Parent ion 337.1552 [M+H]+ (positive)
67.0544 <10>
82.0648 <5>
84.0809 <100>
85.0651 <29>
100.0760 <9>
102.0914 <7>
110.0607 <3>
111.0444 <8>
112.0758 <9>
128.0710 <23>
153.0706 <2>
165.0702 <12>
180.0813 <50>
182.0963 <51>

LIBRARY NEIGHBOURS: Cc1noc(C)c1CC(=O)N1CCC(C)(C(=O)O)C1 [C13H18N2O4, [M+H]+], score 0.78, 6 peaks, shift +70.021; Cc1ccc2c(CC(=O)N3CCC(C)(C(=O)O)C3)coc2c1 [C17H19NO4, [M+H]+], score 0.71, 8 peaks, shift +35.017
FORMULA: C20H20N2O3
FRAGMENTS: 182.0963 C13H12N+; 180.0813 C13H10N+; 165.0702 C13H9+; 128.0710 C6H10NO2+; 112.0758 C6H10NO+; 85.0651 C5H9O+; 84.0809 C5H10N+; 67.0544 C5H7+
SMILES: O=C(Nc1ccc2c(c1)Cc1ccccc1-2)C(=O)N1CCCC1CO
INSTRUMENT: Bruker timsTOF Pro 2
COLLISION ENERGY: 40 eV
CCS: 188.4
